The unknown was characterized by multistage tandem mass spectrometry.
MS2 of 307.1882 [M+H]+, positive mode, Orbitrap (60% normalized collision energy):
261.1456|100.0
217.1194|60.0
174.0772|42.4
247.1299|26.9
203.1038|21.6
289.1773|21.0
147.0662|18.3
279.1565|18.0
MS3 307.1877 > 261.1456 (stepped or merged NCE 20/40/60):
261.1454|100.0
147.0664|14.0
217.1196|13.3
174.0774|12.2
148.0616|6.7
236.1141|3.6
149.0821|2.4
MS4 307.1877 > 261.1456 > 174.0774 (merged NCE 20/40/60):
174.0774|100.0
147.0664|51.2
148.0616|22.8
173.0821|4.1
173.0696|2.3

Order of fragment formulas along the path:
C14H23N6O2+ -(C2H6O)-> C12H17N6O+ -(C4H9NO)-> C8H8N5+
1. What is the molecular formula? C14H22N6O2
2. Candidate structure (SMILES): CCN(CCO)c1nc(N2CCOCC2)c2cnn(C)c2n1
